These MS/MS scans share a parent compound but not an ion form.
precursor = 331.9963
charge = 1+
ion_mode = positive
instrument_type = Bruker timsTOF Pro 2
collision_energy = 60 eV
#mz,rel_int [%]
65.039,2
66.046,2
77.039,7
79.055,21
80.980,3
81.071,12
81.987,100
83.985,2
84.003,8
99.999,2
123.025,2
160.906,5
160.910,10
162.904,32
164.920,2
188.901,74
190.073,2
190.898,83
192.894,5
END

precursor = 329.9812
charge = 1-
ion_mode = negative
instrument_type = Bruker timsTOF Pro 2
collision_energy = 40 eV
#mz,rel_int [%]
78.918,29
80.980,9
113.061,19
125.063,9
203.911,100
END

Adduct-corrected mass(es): 330.9890 from 331.9963 as [M+H]+; 330.9885 from 329.9812 as [M-H]-.
{"formula": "C12H14BrNO3S", "fragments": "from the [M+H]+ precursor, 188.901 C5H2BrOS+; 84.003 C4H4S+; 81.987 C4H2S+; 81.071 C6H9+; 79.055 C6H7+", "smiles": "O=C(NCC(CC1CC1)C(=O)O)c1csc(Br)c1", "name": "3-[(5-bromothiophen-3-yl)formamido]-2-(cyclopropylmethyl)propanoic acid"}
